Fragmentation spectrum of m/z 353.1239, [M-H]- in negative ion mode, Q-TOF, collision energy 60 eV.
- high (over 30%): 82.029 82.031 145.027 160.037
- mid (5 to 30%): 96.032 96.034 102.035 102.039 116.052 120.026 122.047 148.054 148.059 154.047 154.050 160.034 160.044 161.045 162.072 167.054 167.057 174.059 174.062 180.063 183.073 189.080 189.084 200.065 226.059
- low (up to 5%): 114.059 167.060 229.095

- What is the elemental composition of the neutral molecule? C16H17F3N4O2
- Name: N-(5-methyl-1,2-oxazol-3-yl)-4-[4-(trifluoromethyl)phenyl]piperazine-1-carboxamide
- Top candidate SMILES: Cc1cc(NC(=O)N2CCN(c3ccc(C(F)(F)F)cc3)CC2)no1
